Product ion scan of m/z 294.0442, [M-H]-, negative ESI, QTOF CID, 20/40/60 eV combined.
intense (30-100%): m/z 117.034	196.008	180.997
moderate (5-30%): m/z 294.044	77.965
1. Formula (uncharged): C13H13NO5S
2. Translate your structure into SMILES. O=C(O)C(NS(=O)(=O)c1cc2ccccc2o1)C1CC1
